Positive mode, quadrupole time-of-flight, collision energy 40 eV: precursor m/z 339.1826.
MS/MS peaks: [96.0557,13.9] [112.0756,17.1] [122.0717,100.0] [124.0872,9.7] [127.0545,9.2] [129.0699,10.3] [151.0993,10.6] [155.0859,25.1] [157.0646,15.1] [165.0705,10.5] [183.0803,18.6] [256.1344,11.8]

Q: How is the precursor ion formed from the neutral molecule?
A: [M+H]+
Q: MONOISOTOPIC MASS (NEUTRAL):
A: 338.1743
Q: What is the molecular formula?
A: C19H22N4O2
Q: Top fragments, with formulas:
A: 256.1344 C16H18NO2+; 183.0803 C13H11O+; 157.0646 C11H9O+; 155.0859 C12H11+; 151.0993 C7H11N4+; 122.0717 C6H8N3+; 112.0756 C6H10NO+; 96.0557 C4H6N3+
Q: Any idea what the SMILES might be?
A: OC(CNC1CCc2ncnn2C1)COc1ccc2ccccc2c1
Q: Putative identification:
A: 1-(naphthalen-2-yloxy)-3-({5H,6H,7H,8H-[1,2,4]triazolo[1,5-a]pyridin-6-yl}amino)propan-2-ol
